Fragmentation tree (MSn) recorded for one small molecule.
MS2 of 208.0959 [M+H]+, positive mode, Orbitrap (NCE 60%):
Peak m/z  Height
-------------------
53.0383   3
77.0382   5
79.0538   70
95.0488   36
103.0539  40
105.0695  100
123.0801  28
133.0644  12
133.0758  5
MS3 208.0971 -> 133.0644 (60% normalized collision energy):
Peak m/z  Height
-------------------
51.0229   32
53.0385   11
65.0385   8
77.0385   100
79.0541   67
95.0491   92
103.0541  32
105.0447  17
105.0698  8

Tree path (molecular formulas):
C11H14NO3+ -(C2H5NO2)-> C9H9O+
formula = C11H13NO3
name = 3,5-dimethylbenzoic acid glycine
smiles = Cc1cc(C)cc(C(=O)NCC(=O)O)c1
